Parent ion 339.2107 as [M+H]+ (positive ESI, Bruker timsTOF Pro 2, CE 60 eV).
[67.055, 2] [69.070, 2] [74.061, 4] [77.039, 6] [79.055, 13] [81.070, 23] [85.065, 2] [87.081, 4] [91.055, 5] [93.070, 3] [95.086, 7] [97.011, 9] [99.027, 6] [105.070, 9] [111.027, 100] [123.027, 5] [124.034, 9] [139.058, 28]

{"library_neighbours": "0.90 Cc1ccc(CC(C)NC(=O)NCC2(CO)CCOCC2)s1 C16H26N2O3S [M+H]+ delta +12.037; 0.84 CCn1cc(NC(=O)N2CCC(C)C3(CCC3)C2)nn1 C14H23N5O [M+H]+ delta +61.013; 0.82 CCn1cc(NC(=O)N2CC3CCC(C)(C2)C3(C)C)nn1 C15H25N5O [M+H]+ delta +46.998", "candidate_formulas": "C11H30N8S2 (-0.2 ppm), C18H30N2O2S (+1.8 ppm), C13H25F3N6O (-2.3 ppm), C14H30N2O7 (-5.6 ppm); 29 CHNOPSFCl formulas within 10 ppm", "formula": "C18H30N2O2S", "fragments": "139.058 C8H11S+; 111.027 C6H7S+; 97.011 C5H5S+; 81.070 C6H9+; 79.055 C6H7+", "rdbe": "5", "smiles": "c1(CC(C)NC(=O)NC2CCOC(C(C)(C)C)C2)ccc(C)s1"}
